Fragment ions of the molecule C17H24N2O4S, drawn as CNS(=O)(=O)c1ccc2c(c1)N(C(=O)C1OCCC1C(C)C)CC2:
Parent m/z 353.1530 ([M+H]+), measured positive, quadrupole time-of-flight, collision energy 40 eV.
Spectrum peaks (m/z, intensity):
> (69.0698 9) C5H9+
> (83.0854 100) C6H11+
> (95.0859 43) C7H11+
> (113.0965 72) C7H13O+
> (118.0655 23) C8H8N+
> (146.0600 6) C9H8NO+
> (175.0865 12)
> (215.0940 7) C13H13NO2+
CCS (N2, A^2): 185.2
